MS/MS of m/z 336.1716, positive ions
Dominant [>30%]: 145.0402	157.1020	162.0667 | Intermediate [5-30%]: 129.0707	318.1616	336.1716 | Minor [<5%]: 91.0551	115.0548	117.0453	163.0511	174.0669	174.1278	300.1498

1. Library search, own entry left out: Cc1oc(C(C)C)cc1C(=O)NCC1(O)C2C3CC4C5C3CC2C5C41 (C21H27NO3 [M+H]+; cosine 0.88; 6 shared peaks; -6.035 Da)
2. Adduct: [M+H]+
3. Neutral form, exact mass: 335.1634
4. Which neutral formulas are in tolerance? C20H21N3O2 (+2.8 ppm), C12H26ClN7S (-4.7 ppm), C13H26FN5S2 (+8.8 ppm), C13H26N3O5P (+9.9 ppm); 36 CHNOPSFCl formulas within 10 ppm
5. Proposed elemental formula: C20H21N3O2
6. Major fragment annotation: 318.1616 C20H20N3O+; 162.0667 C8H8N3O+; 157.1020 C12H13+; 145.0402 C8H5N2O+; 129.0707 C10H9+; 117.0453 C7H5N2+; 91.0551 C7H7+
7. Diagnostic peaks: 91.0551 = benzyl/tropylium
8. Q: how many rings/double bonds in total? 12
9. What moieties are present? amide, alcohol, benzene ring, pyrimidine
10. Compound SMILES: O=C(NCC1(CO)CC(c2ccccc2)C1)c1cc2cccn2cn1
11. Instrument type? Bruker timsTOF Pro 2
12. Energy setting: 20 eV
13. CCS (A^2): 185.8
